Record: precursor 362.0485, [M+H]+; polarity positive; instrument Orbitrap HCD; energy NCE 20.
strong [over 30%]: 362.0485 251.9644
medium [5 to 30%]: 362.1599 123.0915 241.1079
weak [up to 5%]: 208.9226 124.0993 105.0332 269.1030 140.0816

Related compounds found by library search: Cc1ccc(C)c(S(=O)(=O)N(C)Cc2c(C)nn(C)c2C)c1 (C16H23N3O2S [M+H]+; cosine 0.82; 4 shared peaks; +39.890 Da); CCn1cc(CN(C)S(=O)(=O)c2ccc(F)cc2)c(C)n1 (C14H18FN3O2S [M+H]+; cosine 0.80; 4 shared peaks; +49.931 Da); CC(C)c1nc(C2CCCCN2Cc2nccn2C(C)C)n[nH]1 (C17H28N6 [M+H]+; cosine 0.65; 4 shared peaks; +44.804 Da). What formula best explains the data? C14H17Cl2N3O2S. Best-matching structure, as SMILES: CCn1ncc(CN(C)S(=O)(=O)c2cc(Cl)ccc2Cl)c1C.
